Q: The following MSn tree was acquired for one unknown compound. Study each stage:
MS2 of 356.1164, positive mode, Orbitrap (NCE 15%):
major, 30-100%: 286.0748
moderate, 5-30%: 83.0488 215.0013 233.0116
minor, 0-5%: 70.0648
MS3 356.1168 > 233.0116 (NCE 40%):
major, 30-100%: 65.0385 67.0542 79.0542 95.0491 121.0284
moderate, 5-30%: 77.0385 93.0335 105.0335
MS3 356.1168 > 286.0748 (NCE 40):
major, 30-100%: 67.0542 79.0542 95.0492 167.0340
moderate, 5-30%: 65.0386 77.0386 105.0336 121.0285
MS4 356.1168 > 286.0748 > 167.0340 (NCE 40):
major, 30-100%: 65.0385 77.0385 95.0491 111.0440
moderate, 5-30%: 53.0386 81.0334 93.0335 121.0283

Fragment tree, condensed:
C16H22NO6S+ -(C4H6O)-> C12H16NO5S+
- The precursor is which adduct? [M+H]+
- what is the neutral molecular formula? C16H21NO6S
- SMILES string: COc1cc(C(=O)O)ccc1S(=O)(=O)N(CC1CCOC1)C1CC1
